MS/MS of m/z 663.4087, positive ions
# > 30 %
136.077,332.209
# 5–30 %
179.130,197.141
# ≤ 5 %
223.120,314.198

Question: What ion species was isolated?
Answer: [2M+H]+
Question: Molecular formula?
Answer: C17H25N5O2
Question: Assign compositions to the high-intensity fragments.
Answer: 332.209 C17H26N5O2+, 197.141 C9H17N4O+, 136.077 C8H10NO+
Question: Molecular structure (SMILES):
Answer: CC(C)c1[nH]ccc1C(=O)NCC1CC(c2nncn2C)CC1O
Question: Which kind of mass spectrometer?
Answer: Bruker timsTOF Pro 2
Question: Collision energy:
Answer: 20/40/60 eV combined
Question: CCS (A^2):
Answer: 255.0
